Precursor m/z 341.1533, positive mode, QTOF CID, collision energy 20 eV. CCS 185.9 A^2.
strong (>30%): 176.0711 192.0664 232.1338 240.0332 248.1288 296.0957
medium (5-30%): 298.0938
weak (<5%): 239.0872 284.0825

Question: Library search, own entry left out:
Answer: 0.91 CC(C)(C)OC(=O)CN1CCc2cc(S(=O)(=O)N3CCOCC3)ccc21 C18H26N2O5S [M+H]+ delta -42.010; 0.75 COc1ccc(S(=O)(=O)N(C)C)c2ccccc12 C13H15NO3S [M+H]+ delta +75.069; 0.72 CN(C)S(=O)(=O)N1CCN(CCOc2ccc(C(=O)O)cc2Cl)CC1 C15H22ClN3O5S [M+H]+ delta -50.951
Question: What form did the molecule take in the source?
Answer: [M+H]+
Question: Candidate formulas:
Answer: C16H24N2O4S (+1.0 ppm), C15H22FN4O2P (-1.2 ppm), C10H25N6O3PS (+4.0 ppm), C12H24N2O9 (-6.3 ppm), C18H22F2O4 (-7.6 ppm); 57 CHNOPSFCl formulas within 10 ppm
Question: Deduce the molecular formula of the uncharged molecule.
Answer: C16H24N2O4S
Question: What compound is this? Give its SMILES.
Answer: CC(C)(C)OC(=O)CN1CCc2cc(S(=O)(=O)N(C)C)ccc21
